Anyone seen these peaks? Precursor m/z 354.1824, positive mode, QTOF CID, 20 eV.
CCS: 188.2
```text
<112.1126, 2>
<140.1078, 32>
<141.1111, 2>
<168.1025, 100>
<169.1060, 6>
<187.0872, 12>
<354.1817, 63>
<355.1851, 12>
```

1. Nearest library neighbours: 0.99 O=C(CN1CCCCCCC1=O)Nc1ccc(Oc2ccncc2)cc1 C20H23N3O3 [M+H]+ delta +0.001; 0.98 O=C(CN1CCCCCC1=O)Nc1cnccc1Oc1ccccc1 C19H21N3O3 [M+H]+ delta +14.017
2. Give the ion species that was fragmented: [M+H]+
3. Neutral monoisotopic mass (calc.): 353.1739
4. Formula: C20H23N3O3
5. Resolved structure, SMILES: N1(CC(=O)Nc2cnccc2Oc2ccccc2)CCCCCCC1=O
